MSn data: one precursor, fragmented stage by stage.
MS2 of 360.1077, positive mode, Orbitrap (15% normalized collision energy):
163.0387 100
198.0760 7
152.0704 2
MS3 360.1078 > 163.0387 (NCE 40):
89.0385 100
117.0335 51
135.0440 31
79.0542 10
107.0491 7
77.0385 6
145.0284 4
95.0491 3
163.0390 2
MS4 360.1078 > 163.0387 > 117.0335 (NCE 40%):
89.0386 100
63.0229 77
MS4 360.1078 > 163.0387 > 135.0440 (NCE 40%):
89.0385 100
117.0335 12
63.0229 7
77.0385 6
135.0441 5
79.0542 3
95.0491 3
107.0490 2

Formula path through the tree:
C18H18NO7+ -(C9H11NO4)-> C9H7O3+ -(CH2O2)-> C8H5O+
C18H18NO7+ -(C9H11NO4)-> C9H7O3+ -(CO)-> C8H7O2+
So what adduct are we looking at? [M+H]+. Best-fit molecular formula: C18H17NO7. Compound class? Carboxylic acids and derivatives / Amino acids, peptides, and analogues. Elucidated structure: c1c(C=CC(=O)NC(Cc2ccc(O)c(O)c2)C(=O)O)ccc(O)c1O. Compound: trans-Clovamide. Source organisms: Trifolium pratense, Theobroma cacao.
